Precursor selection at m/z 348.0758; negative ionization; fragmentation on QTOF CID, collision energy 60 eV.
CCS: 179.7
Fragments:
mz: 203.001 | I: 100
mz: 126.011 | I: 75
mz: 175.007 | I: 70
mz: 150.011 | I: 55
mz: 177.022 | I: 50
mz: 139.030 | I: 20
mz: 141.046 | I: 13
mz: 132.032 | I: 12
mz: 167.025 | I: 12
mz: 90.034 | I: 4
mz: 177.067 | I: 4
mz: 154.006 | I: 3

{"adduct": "[M-H]-", "formula": "C16H16ClN3O4", "smiles": "O=C(O)CC1CN(C(=O)c2cnn(-c3cccc(Cl)c3)c2)CCO1"}
